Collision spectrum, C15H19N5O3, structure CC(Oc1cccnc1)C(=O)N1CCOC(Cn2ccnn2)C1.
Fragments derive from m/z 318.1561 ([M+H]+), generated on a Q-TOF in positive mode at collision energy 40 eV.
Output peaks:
122.0607:100[C7H8NO+] 96.0450:71[C5H6NO+] 78.0345:39[C5H4N+] 94.0657:24[C6H8N+] 100.0768:19[C5H10NO+] 98.0605:12[C5H8NO+] 126.0928:8[C7H12NO+] 112.0763:7[C6H10NO+] 82.0656:6[C5H8N+] 86.0601:4[C4H8NO+] 195.1243:4[C9H15N4O+] 96.0810:4[C6H10N+]
